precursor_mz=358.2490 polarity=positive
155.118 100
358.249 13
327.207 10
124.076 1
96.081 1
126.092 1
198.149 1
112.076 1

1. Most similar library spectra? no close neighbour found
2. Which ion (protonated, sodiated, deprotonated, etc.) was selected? [M+H]+
3. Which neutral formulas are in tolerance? C21H31N3O2 (+0.3 ppm), C18H35ClF3N (+2.0 ppm), C16H32ClN7 (+2.7 ppm), C18H32FN3O3 (-2.9 ppm), C14H28FN9O (+4.6 ppm); 14 CHNOPSFCl formulas within 5 ppm
4. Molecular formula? C21H31N3O2
5. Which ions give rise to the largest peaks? 327.207 C20H27N2O2+; 155.118 C8H15N2O+
6. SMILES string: c1cccc(CC2CCN(C(=O)CN3CCC(C(=O)NC)CC3)CC2)c1
7. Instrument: Orbitrap ID-X
8. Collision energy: 30% (normalized)
